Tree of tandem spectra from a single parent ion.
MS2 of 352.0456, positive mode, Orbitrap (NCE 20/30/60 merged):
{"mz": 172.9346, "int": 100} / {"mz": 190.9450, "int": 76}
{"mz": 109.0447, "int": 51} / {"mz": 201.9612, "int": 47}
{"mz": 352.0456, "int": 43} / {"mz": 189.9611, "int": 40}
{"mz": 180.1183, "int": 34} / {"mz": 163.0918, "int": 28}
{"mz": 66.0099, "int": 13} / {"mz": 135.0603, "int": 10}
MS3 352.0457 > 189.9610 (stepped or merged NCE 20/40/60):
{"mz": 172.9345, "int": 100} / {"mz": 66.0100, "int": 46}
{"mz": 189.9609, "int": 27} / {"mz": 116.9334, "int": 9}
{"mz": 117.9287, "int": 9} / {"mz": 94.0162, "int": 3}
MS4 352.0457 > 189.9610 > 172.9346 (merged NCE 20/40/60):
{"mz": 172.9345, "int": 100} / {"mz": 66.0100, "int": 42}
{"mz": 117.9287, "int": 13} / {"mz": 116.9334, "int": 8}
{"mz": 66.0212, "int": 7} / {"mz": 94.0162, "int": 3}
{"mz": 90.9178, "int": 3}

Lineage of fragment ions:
C15H16BrFN3O+ -(C11H11F)-> C4H5BrN3O+ -(H3N)-> C4H2BrN2O+
Q: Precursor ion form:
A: [M+H]+
Q: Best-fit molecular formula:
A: C15H15BrFN3O
Q: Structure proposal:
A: O=C(c1[nH]ncc1Br)N1CCCC1Cc1cccc(F)c1
